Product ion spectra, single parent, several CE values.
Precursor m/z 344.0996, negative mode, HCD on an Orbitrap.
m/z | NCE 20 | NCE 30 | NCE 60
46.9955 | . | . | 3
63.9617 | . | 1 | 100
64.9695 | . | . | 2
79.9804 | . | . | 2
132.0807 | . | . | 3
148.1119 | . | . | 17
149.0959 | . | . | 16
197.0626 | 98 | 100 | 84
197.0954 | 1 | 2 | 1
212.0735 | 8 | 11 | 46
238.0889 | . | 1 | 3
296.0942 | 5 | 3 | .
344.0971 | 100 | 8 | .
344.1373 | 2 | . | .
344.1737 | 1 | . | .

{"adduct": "[M-H]-", "formula": "C15H23NO4S2", "class": "Amino acids, peptides, and analogues", "smiles": "OC(=O)C(CCSC)NS(=O)(=O)c1ccc(C(C)(C)C)cc1", "name": "((4-(tert-butyl)phenyl)sulfonyl)methionine"}
